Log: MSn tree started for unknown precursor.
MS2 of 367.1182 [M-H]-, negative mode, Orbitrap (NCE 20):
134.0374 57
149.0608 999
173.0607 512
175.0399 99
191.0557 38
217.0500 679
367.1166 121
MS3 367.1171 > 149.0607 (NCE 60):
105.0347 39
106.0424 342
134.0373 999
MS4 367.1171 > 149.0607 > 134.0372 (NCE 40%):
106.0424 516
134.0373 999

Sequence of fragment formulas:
C21H19O6- -(C12H10O4)-> C9H9O2- -(CH3)-> C8H6O2-
FORMULA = C21H20O6
NP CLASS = Shikimates and Phenylpropanoids; Diarylheptanoids; Linear diarylheptanoids
SMILES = C(=Cc1ccc(O)c(OC)c1)C(O)=CC(=O)C=Cc1ccc(O)c(OC)c1
NAME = (1E,4Z,6E)-5-hydroxy-1,7-bis(4-hydroxy-3-methoxyphenyl)hepta-1,4,6-trien-3-one
